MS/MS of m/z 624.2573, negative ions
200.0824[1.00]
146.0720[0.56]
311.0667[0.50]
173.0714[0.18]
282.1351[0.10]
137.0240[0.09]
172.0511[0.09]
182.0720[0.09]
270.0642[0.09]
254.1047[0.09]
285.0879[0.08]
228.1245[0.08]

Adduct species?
[M-H]-
Exact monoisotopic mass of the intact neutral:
625.2649
What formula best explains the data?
C33H35N7O6
Exercise: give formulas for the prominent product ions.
254.1047 C13H12N5O-; 173.0714 C10H9N2O-
Which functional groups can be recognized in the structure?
amide, methoxy, aniline nitrogen, benzene ring, pyrimidine
Tentative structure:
C=CC(=O)Nc1cc(Nc2ncc(C(=O)Nc3cc(NC(=O)c4cc(OC)c(OC)c(OC)c4)ccc3C)c(NC)n2)ccc1C
Identified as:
CHMFL-BMX-078
MS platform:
Orbitrap ID-X
Which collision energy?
60% (normalized)
